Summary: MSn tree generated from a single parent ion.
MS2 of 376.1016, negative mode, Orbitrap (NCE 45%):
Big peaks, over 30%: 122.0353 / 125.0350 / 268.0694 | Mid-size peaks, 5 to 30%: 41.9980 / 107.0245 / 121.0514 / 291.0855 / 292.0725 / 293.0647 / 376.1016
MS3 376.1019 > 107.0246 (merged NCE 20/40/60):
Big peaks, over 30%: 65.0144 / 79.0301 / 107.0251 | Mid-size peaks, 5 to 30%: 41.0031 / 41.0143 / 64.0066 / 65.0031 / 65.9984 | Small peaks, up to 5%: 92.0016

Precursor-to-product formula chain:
C17H13F3N5O2- -(C12H10F3N3O)-> C5H3N2O-
Q: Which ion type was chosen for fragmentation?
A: [M-H]-
Q: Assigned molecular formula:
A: C17H14F3N5O2
Q: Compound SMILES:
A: Cc1cc(NC(=O)c2cccc(C(F)(F)F)c2)n(-c2nc(=O)cc(C)[nH]2)n1
